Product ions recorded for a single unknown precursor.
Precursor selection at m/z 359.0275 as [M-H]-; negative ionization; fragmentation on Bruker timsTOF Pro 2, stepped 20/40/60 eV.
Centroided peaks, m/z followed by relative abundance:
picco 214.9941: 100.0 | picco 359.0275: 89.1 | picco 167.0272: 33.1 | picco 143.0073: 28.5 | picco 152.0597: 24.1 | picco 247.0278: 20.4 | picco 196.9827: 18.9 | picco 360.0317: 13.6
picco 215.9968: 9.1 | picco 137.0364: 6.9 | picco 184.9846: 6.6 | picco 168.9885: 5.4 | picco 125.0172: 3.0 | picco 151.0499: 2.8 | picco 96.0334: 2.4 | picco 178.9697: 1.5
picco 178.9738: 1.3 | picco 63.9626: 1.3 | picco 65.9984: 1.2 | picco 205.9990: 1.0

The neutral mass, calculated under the [M-H]- assumption, is 359.0275 + 1.0073 = 360.0348 Da.
Formula: C14H14ClFN2O4S, +0.3 ppm, RDBE 8 (one of 164 candidates at 10 ppm).
The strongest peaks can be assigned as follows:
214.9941 C9H8ClO2S-, loss of C5H5FN2O2
168.9885 C8H6ClS-, loss of C6H7FN2O4
152.0597 C7H8N2O2-, loss of C7H5ClFO2S
143.0073 C7H5ClF-, loss of C7H8N2O4S
Answer: C14H14ClFN2O4S, Cc1cc(NC(=O)C(C)S(=O)(=O)Cc2c(F)cccc2Cl)on1
